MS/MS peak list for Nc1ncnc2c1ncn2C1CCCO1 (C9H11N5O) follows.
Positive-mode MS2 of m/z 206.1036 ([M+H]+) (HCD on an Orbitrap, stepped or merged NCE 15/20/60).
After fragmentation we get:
S (> 30 %) | 136.062 [C5H6N5+]
M (5–30 %) | 71.049 [C4H7O+], 119.035 [C5H3N4+], 137.046, 206.104 [C9H12N5O+]
W (≤ 5 %) | 94.040
